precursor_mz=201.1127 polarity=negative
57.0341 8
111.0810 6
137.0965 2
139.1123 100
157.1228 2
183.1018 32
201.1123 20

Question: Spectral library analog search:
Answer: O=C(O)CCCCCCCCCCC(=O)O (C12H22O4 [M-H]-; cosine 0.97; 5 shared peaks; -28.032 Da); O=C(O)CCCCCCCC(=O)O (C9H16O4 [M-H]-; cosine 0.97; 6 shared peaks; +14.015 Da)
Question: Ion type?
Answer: [M-H]-
Question: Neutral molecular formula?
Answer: C10H18O4
Question: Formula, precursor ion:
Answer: C10H17O4-
Question: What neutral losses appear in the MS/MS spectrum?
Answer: H2O (water) to 183.1018
Question: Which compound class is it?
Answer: Fatty acids and conjugates
Question: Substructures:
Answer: carboxylic acid, long alkyl chain
Question: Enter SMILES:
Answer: O=C(O)CCCCCCCCC(=O)O
Question: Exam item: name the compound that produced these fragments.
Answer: sebacic acid
Question: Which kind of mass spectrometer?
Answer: Orbitrap ID-X
Question: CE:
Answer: NCE 30
